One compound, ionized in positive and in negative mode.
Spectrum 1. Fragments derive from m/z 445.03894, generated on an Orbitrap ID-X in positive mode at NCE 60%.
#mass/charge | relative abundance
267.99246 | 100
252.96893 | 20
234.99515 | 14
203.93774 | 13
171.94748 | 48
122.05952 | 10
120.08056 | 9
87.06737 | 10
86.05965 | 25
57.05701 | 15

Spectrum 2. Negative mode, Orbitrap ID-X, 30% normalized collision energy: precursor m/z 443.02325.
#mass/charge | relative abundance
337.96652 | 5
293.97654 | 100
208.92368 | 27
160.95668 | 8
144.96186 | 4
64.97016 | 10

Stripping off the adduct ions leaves 444.0317 from 445.03894 as [M+H]+, 444.0305 from 443.02325 as [M-H]-.
{"formula": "C18H18Cl2N2O5S", "fragments": "from the [M-H]- precursor, 293.97654 C10H10Cl2NO3S-; 208.92368 C6H3Cl2O2S-; 144.96186 C6H3Cl2-; 64.97016 HO2S-", "smiles": "COc1ccc(NC(=O)c2cc(S(=O)(=O)N3CCOCC3)c(Cl)cc2Cl)cc1"}
